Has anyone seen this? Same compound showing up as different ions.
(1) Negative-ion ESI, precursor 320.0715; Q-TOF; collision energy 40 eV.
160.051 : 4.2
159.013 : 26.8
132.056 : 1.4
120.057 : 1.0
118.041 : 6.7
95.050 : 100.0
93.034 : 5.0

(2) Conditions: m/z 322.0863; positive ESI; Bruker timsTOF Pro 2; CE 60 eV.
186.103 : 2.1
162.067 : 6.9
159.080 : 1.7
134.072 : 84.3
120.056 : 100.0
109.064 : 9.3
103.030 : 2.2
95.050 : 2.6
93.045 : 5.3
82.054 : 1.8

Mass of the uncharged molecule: 321.0788 from 320.0715 as [M-H]-; 321.0790 from 322.0863 as [M+H]+.
What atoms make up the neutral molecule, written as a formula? C14H15N3O4S
Exercise: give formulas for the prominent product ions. from the [M-H]- precursor, 160.051 C8H6N3O-, 159.013 C6H7O3S-, 118.041 C6H4N3-, 95.050 C6H7O-, 93.034 C6H5O-
Predicted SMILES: Cc1cc(S(=O)(=O)N2CCC(=O)Nc3cccnc32)c(C)o1
